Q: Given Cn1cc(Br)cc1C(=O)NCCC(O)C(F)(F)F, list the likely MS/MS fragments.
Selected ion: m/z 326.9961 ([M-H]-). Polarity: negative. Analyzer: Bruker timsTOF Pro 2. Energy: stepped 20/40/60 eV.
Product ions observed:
m/z 68.996; intensity 9; annotation CF3-
m/z 200.967; intensity 100; annotation C6H6BrN2O-
m/z 256.993; intensity 10; annotation C9H10BrN2O2-
m/z 326.995; intensity 13; annotation C10H11BrF3N2O2-
